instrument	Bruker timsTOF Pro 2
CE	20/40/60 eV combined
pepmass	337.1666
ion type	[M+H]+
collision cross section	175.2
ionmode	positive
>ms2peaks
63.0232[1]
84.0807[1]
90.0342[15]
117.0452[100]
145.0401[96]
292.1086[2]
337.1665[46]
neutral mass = 336.1586
precursor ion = C19H21N4O2+
fragments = 145.0401 C8H5N2O+, 117.0452 C7H5N2+, 90.0342 C6H4N+
formula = C19H20N4O2
rdbe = 12
groups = amide, tertiary amine, benzene ring, pyrimidine
smiles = CN(C)CC1CN(C(=O)c2cc3cccn3cn2)c2ccccc2O1
